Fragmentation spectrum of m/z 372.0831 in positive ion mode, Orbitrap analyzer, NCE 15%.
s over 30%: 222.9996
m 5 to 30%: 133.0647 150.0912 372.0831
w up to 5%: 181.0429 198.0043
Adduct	[M+H]+
Candidate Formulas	C18H17N3O2S2 (-1.1 ppm), C10H10F5N7O3 (-1.9 ppm), C14H17ClF3NO5 (+2.9 ppm), C12H23Cl2N5S2 (-3.7 ppm), C11H15F2N3O9 (-4.9 ppm); 68 CHNOPSFCl formulas within 5 ppm
Formula	C18H17N3O2S2
Fragments	222.9996 C9H7N2OS2+, 150.0912 C9H12NO+, 133.0647 C9H9O+
Smiles	CCc1ccc(C(=O)NC(=S)Nc2nc3ccc(OC)cc3s2)cc1
